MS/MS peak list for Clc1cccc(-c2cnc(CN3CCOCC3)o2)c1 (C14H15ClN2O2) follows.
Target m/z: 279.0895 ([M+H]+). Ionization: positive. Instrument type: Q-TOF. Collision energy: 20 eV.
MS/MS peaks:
S (> 30 %): 100.076 [C5H10NO+] 192.022 [C10H7ClNO+]
M (5–30 %): 137.016 279.089 [C14H16ClN2O2+]
